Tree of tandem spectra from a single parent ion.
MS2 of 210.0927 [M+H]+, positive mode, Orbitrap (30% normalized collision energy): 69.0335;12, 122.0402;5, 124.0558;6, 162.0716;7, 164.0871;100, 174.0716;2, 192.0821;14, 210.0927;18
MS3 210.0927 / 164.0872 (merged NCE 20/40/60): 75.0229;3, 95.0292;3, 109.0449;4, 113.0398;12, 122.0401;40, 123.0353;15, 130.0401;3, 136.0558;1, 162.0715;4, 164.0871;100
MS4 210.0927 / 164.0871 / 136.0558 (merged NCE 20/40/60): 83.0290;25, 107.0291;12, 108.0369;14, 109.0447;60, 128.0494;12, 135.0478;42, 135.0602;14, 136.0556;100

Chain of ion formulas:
C11H13FNO2+, minus CH2O2 gives C10H11FN+, minus C2H4 gives C8H7FN+
{"formula": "C11H12FNO2", "smiles": "O=C(O)C1CCN(c2ccccc2F)C1"}
